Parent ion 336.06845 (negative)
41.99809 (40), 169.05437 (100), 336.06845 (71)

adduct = [M-H]-
neutral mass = 337.0764
candidate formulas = C11H14ClF2N5O3 (+1.2 ppm), C14H16ClN5OS (-2.0 ppm), C9H13F2N7O3S (-3.4 ppm), C9H19ClF2N3O4P (-3.7 ppm), C7H12F5N7OS (+3.9 ppm); 45 CHNOPSFCl formulas within 5 ppm
formula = C14H16ClN5OS
fragments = 169.05437 C8H10ClN2-, 41.99809 CNO-
smiles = Cc1nnc(N2CC(NC(=O)NCc3ccc(Cl)cc3)C2)s1
name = 1-[(4-Chlorophenyl)methyl]-3-[1-(5-methyl-1,3,4-thiadiazol-2-yl)azetidin-3-yl]urea
instrument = Orbitrap ID-X
collision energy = NCE 20
